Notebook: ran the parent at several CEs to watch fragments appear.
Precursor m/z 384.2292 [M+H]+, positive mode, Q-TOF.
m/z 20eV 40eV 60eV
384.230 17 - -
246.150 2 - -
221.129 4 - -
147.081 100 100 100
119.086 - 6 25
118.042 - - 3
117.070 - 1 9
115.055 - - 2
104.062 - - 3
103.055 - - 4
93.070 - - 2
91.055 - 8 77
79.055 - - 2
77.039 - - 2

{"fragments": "147.081 C10H11O+; 119.086 C9H11+; 91.055 C7H7+", "formula": "C22H29N3O3", "smiles": "C1CC(NC(=O)c2ccc(CCC)cc2)(c2nc(C3CCCC3)no2)CCO1", "name": "N-[4-(3-cyclopentyl-1,2,4-oxadiazol-5-yl)oxan-4-yl]-4-propylbenzamide"}
